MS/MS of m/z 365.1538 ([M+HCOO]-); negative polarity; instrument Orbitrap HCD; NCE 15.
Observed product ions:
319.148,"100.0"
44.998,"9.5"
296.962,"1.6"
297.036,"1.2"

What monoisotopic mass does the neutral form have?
320.1558
Which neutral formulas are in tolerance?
C16H26ClFO3 (+0.5 ppm), C17H24N2O2S (-0.8 ppm), C15H18F2N6 (-1.6 ppm), C10H24N8S2 (-2.9 ppm), C19H25ClO2 (+4.0 ppm); 15 CHNOPSFCl formulas within 5 ppm
Which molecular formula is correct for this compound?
C17H24N2O2S
Annotate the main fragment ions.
319.148 C17H23N2O2S-, 44.998 CHO2-
Which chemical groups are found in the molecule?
ester, benzene ring, piperidine
Proposed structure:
C(Cc1ccccc1)NC(=S)N1CCC(C(=O)OCC)CC1
Which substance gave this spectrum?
ethyl 1-[(2-phenylethyl)carbamothioyl]piperidine-4-carboxylate
